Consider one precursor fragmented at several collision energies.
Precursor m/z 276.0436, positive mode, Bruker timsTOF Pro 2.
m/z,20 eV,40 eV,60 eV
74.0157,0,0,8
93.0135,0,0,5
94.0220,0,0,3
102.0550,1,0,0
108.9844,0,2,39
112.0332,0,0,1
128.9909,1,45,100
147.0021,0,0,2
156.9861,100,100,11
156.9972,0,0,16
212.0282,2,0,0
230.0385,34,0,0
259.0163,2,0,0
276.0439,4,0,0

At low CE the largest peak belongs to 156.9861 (C7H3ClFO+); by high CE, 128.9909 (C6H3ClF+) is largest.
- Precursor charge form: [M+H]+
- Assign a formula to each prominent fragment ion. 230.0385 C10H10ClFNO2+, 156.9861 C7H3ClFO+, 128.9909 C6H3ClF+, 108.9844 C6H2Cl+
- Formula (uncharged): C11H11ClFNO4
- Annotation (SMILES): CC(O)(CNC(=O)c1ccc(F)c(Cl)c1)C(=O)O
